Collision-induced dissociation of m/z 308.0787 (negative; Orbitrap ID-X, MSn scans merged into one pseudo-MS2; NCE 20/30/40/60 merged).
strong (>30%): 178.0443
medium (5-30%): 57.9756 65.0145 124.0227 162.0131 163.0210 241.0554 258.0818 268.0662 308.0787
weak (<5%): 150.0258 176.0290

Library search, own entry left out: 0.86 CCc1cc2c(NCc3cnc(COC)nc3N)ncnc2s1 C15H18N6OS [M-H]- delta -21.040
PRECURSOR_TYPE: [M-H]-
Formula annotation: C13H13F2N5S
Main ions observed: 258.0818 C12H12N5S-, 178.0443 C8H8N3S-, 163.0210 C7H5N3S-
Structure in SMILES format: Cc1sc2ncnc(NCc3nccn3C(F)F)c2c1C
